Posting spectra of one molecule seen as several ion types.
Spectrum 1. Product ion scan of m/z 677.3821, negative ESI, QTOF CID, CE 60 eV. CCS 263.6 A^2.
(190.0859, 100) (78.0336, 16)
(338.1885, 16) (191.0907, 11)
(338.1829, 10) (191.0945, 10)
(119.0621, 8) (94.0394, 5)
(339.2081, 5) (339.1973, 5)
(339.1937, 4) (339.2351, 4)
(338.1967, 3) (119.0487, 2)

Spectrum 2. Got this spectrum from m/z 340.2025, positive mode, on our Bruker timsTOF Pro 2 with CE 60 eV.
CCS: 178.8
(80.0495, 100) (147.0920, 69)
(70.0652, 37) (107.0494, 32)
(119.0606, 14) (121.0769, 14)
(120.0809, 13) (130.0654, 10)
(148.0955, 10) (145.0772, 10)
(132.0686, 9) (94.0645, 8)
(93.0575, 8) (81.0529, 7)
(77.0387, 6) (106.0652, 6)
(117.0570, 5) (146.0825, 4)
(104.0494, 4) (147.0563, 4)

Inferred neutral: 339.1947 from 677.3821 as [2M-H]-, 339.1952 from 340.2025 as [M+H]+
- Identify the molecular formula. C20H25N3O2
- What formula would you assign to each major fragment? from the [M+H]+ precursor, 147.0920 C9H11N2+, 119.0606 C7H7N2+, 107.0494 C7H7O+, 80.0495 C5H6N+, 70.0652 C4H8N+
- Which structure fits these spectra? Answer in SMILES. CC(CCc1ccc(O)cc1)NC(=O)N1CCCC1c1ccncc1
